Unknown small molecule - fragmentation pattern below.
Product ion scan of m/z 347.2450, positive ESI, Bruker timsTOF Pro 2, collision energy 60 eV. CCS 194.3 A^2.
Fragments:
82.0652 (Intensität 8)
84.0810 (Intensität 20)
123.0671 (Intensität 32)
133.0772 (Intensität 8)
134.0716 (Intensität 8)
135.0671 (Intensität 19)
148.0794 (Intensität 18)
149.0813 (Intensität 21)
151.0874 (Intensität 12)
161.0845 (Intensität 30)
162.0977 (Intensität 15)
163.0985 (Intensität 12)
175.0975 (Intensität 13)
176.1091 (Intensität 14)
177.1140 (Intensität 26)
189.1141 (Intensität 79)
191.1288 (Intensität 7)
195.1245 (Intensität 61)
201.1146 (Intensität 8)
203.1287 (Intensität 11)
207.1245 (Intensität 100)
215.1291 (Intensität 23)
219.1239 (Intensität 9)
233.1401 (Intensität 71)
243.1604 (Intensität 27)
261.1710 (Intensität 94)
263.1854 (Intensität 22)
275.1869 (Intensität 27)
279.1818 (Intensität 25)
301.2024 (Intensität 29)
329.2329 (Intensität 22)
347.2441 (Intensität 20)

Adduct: [M+H]+
Precursor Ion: C19H31N4O2+
Formula: C19H30N4O2
Groups: alcohol; aniline nitrogen; piperidine; pyrrolidine; pyrimidine
Smiles: OCC1CCCN1c1cc(N2CCC(OC3CCCC3)CC2)ncn1
